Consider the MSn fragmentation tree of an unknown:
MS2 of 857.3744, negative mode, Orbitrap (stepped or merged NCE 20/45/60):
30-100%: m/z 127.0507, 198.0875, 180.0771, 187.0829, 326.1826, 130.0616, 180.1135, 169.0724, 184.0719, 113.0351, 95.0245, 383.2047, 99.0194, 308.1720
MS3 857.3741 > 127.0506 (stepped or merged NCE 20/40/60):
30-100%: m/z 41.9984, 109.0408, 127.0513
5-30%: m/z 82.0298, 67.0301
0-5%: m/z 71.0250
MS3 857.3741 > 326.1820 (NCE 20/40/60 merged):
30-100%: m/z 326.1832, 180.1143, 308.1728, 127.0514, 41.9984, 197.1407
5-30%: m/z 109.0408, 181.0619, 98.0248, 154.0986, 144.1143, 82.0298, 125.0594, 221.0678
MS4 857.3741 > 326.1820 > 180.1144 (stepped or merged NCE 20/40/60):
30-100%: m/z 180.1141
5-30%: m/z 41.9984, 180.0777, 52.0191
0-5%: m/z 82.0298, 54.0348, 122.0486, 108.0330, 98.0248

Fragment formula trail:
C33H53N12O15- -(C28H46N10O13)-> C5H7N2O2-
{"adduct": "[M-H]-", "formula": "C33H54N12O15", "name": "Nonathymulin", "smiles": "CC(NC(=O)C1CCC(=O)N1)C(=O)NC(CCCCN)C(=O)NC(CO)C(=O)NC(CCC(N)=O)C(=O)NCC(=O)NCC(=O)NC(CO)C(=O)NC(CC(N)=O)C(=O)O"}
